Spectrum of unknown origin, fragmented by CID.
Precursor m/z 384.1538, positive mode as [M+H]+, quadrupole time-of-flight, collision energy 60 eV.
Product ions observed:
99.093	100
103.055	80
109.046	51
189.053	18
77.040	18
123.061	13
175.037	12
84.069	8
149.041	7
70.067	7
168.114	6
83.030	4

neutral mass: 383.1457
precursor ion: C18H21F3N3O3+
fragments: 189.053 C9H8F3O+, 175.037 C8H6F3O+, 99.093 C5H11N2+, 84.069 C4H8N2+, 70.067 C4H8N+
formula: C18H20F3N3O3
rdbe: 9
groups: amide, tertiary amine, benzene ring, piperazine, trifluoromethyl
smiles: O=C(CCc1ccccc1OC(F)(F)F)N1CCN(Cc2ccon2)CC1
name: 1-{4-[(1,2-oxazol-3-yl)methyl]piperazin-1-yl}-3-[2-(trifluoromethoxy)phenyl]propan-1-one
